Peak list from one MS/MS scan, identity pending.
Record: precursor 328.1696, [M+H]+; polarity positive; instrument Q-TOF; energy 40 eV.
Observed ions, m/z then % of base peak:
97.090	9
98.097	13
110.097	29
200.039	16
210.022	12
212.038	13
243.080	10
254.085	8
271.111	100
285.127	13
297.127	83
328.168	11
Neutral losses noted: CH5N (methylamine) to 297.127. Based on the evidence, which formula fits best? C15H25N3O3S. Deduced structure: CN1CCN(CCOc2ccc(S(N)(=O)=O)cc2)CC1(C)C.
